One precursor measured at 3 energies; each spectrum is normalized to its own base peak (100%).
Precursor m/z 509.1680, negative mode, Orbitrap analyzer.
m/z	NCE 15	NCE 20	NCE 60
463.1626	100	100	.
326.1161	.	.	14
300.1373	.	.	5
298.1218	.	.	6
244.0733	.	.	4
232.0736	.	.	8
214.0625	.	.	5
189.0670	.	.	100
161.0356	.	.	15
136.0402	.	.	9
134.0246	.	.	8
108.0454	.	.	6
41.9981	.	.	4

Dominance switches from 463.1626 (C24H23N4O6-) to 189.0670 (C10H9N2O2-) across the collision energy range.
ADDUCT	[M+HCOO]-
FORMULA	C24H24N4O6
SMILES	CCn1c(=O)[nH]c2cc(C(=O)N3CCC(C(=O)Nc4ccc5c(c4)OCO5)CC3)ccc2c1=O
